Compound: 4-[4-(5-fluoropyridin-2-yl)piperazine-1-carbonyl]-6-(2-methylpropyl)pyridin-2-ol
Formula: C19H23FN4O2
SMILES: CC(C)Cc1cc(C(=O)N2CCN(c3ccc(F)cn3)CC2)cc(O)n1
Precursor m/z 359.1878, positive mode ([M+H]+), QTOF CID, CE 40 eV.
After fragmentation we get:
Low abundance, ≤ 5 %: 80.0501, 109.0652, 113.0516 [C5H6FN2+]
Less abundant, 5–30 %: 79.0550, 84.0816, 91.0548, 105.0706, 107.0859, 108.0450, 122.0969 [C8H12N+], 139.0673 [C7H8FN2+], 180.0936 [C9H11FN3+], 221.1291 [C12H17N2O2+]
Abundant, > 30 %: 94.0293, 150.0918 [C9H12NO+], 178.0867 [C10H12NO2+]
